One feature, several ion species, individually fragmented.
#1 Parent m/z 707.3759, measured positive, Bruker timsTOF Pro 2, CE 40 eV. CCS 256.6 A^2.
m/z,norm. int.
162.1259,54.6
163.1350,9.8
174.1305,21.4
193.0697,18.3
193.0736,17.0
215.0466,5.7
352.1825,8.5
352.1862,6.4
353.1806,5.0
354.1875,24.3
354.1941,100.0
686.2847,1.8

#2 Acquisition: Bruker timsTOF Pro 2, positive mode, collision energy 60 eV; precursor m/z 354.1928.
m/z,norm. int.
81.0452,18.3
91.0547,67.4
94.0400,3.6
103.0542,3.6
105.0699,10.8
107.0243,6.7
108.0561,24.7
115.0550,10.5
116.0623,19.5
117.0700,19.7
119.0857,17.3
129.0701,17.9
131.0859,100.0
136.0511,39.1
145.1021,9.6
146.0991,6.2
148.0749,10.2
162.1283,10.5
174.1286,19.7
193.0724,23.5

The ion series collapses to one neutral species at 353.1843 from 707.3759 as [2M+H]+, 353.1855 from 354.1928 as [M+H]+.
formula: C19H23N5O2
fragments: from the [M+H]+ precursor, 193.0724 C8H9N4O2+; 174.1286 C12H16N+; 131.0859 C10H11+; 117.0700 C9H9+; 91.0547 C7H7+
smiles: Cn1c(=O)c2nc(CN3CCCc4ccccc4CC3)[nH]c2n(C)c1=O
